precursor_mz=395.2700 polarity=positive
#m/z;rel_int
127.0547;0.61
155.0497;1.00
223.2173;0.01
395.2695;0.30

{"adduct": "[M+H]+", "candidate_formulas": "C18H34N8S (0.0 ppm), C17H36ClFN6O (+1.0 ppm), C25H34N2O2 (+1.8 ppm), C30H34 (-8.4 ppm), C17H35FN4O5 (+9.1 ppm); 34 CHNOPSFCl formulas within 10 ppm", "formula": "C25H34N2O2", "precursor_ion": "C25H35N2O2+", "fragments": "155.0497 C11H7O+; 127.0547 C10H7+", "smiles": "CCCCC(CC)CNC(=O)C1CCN(C(=O)c2cccc3ccccc23)CC1", "instrument": "Bruker timsTOF Pro 2", "collision_energy": "stepped 20/40/60 eV", "ccs": "207.8"}
